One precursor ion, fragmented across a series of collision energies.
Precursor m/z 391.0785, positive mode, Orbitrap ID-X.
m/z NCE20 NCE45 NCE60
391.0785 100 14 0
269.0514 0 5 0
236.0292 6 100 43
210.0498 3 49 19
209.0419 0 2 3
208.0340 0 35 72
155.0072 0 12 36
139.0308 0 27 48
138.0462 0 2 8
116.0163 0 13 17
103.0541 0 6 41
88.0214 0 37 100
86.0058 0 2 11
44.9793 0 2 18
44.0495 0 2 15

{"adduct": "[M+H]+", "formula": "C18H16ClFN4OS", "name": "N-[2-(4-chlorophenyl)ethyl]-2-[(5-fluoropyridin-2-yl)amino]-4-methyl-1,3-thiazole-5-carboxamide", "smiles": "Cc1nc(Nc2ccc(F)cn2)sc1C(=O)NCCc1ccc(Cl)cc1"}
